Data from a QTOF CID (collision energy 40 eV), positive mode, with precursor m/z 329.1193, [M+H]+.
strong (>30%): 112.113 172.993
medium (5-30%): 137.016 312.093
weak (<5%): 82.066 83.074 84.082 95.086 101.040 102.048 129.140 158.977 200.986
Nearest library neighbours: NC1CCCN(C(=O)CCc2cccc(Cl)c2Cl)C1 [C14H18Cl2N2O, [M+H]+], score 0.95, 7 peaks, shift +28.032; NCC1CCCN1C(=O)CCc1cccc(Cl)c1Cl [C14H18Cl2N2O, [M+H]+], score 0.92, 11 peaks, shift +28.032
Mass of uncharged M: 328.1109
Which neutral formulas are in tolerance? C16H22Cl2N2O (+3.4 ppm), C15H22ClN2O2P (+3.9 ppm), C22H16O3 (+6.3 ppm); 65 CHNOPSFCl formulas within 10 ppm
Anyone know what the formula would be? C16H22Cl2N2O
Fragment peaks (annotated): 312.093 C16H20Cl2NO+, 172.993 C8H7Cl2+, 158.977 C7H5Cl2+, 137.016 C8H6Cl+, 112.113 C7H14N+
Diagnostic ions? 84.082 = tetrahydropyridinium (piperidine type)
SMILES: CC(N)C1CCCN(C(=O)CCc2cccc(Cl)c2Cl)C1
